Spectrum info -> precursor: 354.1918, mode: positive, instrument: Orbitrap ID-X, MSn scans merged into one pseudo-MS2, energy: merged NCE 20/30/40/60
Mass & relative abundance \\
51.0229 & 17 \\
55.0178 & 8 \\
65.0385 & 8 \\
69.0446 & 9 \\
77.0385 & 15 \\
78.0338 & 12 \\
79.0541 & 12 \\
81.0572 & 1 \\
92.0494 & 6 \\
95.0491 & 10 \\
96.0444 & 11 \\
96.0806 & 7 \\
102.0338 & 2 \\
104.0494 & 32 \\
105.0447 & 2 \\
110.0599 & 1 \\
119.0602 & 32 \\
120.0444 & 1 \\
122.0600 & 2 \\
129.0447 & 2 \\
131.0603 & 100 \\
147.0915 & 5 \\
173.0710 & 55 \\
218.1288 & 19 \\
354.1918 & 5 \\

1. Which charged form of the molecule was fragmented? [M+H]+
2. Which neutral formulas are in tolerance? C14H23F4N5O (+1.8 ppm), C19H23N5O2 (-1.8 ppm), C12H28FN7S2 (+3.8 ppm), C13H28ClN5O4 (+4.4 ppm); 18 CHNOPSFCl formulas within 5 ppm
3. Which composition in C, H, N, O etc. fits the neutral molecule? C19H23N5O2
4. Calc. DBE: 11
5. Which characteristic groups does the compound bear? amide, alcohol, pyridine, pyrazole
6. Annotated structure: O=C(CCn1ccc2cccnc21)NC1CC(Cn2cccn2)CC1O
